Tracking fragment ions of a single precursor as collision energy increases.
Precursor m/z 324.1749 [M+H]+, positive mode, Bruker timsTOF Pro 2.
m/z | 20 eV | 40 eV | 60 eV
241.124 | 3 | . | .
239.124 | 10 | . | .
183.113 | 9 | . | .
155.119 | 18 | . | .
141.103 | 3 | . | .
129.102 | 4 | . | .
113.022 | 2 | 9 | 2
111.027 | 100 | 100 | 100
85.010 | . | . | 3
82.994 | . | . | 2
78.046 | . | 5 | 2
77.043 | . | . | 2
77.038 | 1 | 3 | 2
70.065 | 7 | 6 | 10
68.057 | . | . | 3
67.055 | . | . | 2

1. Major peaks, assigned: 155.119 C8H15N2O+, 111.027 C6H7S+, 70.065 C4H8N+
2. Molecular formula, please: C16H25N3O2S
3. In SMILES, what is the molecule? Cc1ccsc1CN(C)C(=O)C1CCCN1C(=O)NC(C)C
